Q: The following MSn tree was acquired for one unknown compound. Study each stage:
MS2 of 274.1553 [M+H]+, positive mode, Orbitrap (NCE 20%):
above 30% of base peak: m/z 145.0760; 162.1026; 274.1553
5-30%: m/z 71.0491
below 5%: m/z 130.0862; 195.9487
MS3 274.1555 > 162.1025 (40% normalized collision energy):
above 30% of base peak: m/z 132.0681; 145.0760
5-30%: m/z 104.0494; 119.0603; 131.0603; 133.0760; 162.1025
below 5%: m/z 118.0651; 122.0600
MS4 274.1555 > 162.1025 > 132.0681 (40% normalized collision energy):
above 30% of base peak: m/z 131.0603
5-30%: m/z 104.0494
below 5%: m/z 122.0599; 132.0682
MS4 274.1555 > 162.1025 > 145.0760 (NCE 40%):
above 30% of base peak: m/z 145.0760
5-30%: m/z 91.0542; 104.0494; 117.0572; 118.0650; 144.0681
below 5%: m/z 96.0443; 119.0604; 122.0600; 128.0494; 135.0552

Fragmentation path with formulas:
C15H20N3O2+ -(C6H8O2)-> C9H12N3+ -(CH4N)-> C8H8N2+
C15H20N3O2+ -(C6H8O2)-> C9H12N3+ -(H3N)-> C9H9N2+
FORMULA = C15H19N3O2
SMILES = O=C(CC1CCCO1)NCCc1c[nH]c2ncccc12
